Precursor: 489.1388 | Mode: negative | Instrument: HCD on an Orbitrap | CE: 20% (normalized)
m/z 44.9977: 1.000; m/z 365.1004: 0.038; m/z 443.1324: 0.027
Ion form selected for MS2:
[M+HCOO]-
How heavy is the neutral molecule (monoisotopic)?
444.1407
What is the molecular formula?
C24H25FO5S
Proposed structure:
Cc1ccc(C2OC(CO)C(O)C(O)C2O)cc1Cc1ccc(-c2ccc(F)cc2)s1
Give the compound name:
Canagliflozin
